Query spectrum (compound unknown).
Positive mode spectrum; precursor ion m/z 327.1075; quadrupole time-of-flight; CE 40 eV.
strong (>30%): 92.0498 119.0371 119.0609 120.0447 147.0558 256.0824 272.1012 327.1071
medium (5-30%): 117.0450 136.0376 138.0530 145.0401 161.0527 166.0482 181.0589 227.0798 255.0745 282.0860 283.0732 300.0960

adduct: [M+H]+
neutral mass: 326.0991
precursor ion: C14H14F3N4O2+
formula: C14H13F3N4O2
rdbe: 9
groups: amide, pyridine, pyrrolidine, imidazole, trifluoromethyl
smiles: NC(=O)C1CN(C(=O)c2ccc3cncn3c2)CC1C(F)(F)F
